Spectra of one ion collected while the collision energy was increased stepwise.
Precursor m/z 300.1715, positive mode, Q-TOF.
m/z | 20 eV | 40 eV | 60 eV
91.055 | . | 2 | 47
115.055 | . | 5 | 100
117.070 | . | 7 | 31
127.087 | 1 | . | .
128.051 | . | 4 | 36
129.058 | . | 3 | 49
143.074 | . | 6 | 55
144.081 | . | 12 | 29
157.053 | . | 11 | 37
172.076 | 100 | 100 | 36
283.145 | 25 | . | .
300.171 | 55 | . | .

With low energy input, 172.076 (C11H10NO+) is the prominent product ion; with high energy input, 115.055 (C9H7+) is.
1. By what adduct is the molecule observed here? [M+H]+
2. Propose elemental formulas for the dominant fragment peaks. 283.145 C17H19N2O2+; 172.076 C11H10NO+; 157.053 C10H7NO+; 144.081 C10H10N+; 143.074 C10H9N+; 129.058 C9H7N+; 128.051 C9H6N+; 117.070 C9H9+
3. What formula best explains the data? C17H21N3O2
4. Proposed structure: C(=O)(c1ccc(C(C)(C)C#N)cc1)N1CC(C)C(C(N)=O)C1
